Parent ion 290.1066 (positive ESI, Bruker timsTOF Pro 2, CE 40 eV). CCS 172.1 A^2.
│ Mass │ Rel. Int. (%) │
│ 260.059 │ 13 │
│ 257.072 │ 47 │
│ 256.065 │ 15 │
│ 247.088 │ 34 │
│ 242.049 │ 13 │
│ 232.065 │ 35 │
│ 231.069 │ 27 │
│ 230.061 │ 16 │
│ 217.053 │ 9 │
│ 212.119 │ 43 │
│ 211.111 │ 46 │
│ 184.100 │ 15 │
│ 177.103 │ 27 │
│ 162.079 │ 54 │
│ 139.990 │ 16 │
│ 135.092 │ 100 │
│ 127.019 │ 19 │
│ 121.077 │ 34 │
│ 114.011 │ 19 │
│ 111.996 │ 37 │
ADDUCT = [M+H]+
FORMULA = C15H16ClN3O
FRAGMENTS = 257.072 C14H12ClN3+, 212.119 C13H14N3+, 135.092 C8H11N2+
SMILES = Cc1c(NC(=O)c2ccc(Cl)cn2)cccc1N(C)C
